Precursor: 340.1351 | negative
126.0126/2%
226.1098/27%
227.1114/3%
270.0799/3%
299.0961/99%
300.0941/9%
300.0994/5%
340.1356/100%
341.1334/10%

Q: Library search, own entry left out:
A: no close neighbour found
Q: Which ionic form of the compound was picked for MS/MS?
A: [M-H]-
Q: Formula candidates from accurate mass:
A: C16H19N7S (+0.3 ppm), C12H21F6NO3 (-0.5 ppm), C11H22F2N5O3P (-1.3 ppm), C20H23NO2S (-7.5 ppm); 51 CHNOPSFCl formulas within 10 ppm
Q: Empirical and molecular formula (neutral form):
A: C16H19N7S
Q: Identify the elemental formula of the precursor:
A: C16H18N7S-
Q: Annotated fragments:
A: 299.0961 C13H13N7S-
Q: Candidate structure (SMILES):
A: c1nc(Sc2nnc(C3CCNCC3)n2C2CC2)c2cc[nH]c2n1
Q: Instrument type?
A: Bruker timsTOF Pro 2
Q: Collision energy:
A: stepped 20/40/60 eV
Q: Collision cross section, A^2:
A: 190.0
